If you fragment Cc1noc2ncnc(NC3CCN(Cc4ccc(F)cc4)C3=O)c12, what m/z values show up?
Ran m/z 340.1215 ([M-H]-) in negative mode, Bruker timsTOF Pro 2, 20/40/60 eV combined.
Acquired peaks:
340.1212	100
313.1100	8
187.0620	20
175.0624	5
174.0549	4
149.0468	7
148.0511	4
148.0389	7
CCS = 189.5
